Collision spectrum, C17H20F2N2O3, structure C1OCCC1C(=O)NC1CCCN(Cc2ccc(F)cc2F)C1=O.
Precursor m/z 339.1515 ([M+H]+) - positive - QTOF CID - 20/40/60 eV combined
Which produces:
mass/charge	Abund	ion
70.0661	0.03	C4H8N+
127.0361	1.00	C7H5F2+
196.0939	0.21	C11H12F2N+
223.1048	0.03	C12H13F2N2+
224.0909	0.03
241.1154	0.51	C12H15F2N2O+
321.1415	0.28	C17H19F2N2O2+
339.1522	0.49	C17H21F2N2O3+
Ion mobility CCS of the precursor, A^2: 175.2
